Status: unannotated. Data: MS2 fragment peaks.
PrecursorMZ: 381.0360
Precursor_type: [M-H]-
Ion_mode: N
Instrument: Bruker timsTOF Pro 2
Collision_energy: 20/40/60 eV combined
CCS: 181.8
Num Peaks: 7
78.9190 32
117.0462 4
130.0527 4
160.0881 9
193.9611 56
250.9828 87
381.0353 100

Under [M-H]-, neutral M equals 381.0360 + 1.0073 = 382.0433 Da.
Elemental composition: C18H15BrN4O, +0.9 ppm, RDBE 13.
Working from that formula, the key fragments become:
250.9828 C10H8BrN2O-, loss of C8H6N2
193.9611 C8H5BrN-, loss of C10H9N3O
160.0881 C9H10N3-, loss of C9H4BrNO
130.0527 C8H6N2-, loss of C10H8BrN2O
117.0462 C7H5N2-, loss of C11H9BrN2O
78.9190 Br-, loss of C18H14N4O; bromide
Fragment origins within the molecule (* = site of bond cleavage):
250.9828 *N(C)C(=O)c1cc2cc(Br)ccc2[nH]1
193.9611 *c1cc2cc(Br)ccc2[nH]1
160.0881 *N(C)Cc1nc2ccccc2[nH]1
130.0527 *Cc1nc2ccccc2[nH]1
Final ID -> CN(Cc1nc2ccccc2[nH]1)C(=O)c1cc2cc(Br)ccc2[nH]1 | C18H15BrN4O
